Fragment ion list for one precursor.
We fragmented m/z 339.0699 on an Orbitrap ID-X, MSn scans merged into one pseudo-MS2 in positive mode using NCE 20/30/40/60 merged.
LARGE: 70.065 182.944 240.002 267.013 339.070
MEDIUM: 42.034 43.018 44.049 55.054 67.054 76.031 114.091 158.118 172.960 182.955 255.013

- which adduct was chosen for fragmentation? [M+H]+
- Elemental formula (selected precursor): C15H20BrN2O2+
- Can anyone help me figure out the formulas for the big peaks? 267.013 C11H12BrN2O+, 255.013 C10H12BrN2O+, 240.002 C10H11BrNO+, 182.944 C7H4BrO+, 114.091 C6H12NO+, 70.065 C4H8N+, 44.049 C2H6N+, 42.034 C2H4N+
- Propose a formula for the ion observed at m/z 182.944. C7H4BrO+
- Which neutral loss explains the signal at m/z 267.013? C4H8O
- Composition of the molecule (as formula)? C15H19BrN2O2
- Please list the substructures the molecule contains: amide, tertiary amine, benzene ring, aryl bromide
- State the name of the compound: 3-bromo-N-[1-(oxan-4-yl)azetidin-3-yl]benzamide
- Propose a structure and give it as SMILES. O=C(NC1CN(C2CCOCC2)C1)c1cccc(Br)c1
